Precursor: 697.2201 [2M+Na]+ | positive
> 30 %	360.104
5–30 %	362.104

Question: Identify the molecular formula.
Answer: C17H20FNO3S
Question: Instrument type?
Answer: Bruker timsTOF Pro 2
Question: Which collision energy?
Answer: 20/40/60 eV combined
Question: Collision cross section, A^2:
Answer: 257.5
